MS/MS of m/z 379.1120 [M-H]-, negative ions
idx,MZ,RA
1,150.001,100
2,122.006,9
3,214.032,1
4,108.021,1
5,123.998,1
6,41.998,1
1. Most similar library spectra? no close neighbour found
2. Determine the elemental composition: C21H20N2O3S
3. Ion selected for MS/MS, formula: C21H19N2O3S-
4. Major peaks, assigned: 150.001 C7H4NOS-, 122.006 C6H4NS-
5. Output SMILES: COc1ccc(OCC(=O)Nc2ccc(SCc3cccnc3)cc2)cc1
6. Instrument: Orbitrap ID-X
7. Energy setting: NCE 60
